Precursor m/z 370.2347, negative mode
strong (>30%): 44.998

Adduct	[M+HCOO]-
Candidate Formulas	C17H31N3O3 (-0.1 ppm), C10H31N9OS (-2.2 ppm), C12H32ClN7O (+2.5 ppm), C14H32FN3O4 (-3.7 ppm); 7 CHNOPSFCl formulas within 5 ppm
Formula	C17H31N3O3
Precursor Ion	C18H32N3O5-
Smiles	CC1(C)CC(NC(=O)N2CCN(C(=O)C(C)(C)C)CC2)CCO1
Instrument	Orbitrap ID-X
Collision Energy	20% (normalized)
